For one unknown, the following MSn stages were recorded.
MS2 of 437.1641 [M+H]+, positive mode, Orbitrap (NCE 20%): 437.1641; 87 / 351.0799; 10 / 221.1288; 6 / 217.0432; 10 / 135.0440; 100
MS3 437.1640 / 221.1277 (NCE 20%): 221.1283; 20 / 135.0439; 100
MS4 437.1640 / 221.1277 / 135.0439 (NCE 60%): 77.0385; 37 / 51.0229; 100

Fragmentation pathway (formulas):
C23H25N4O3S+, minus C11H8N2OS gives C12H17N2O2+, minus C4H10N2 gives C8H7O2+
1. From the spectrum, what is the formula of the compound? C23H24N4O3S
2. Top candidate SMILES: O=C(Cc1csc(Nc2ccccc2)n1)N1CCN(Cc2ccc3c(c2)OCO3)CC1
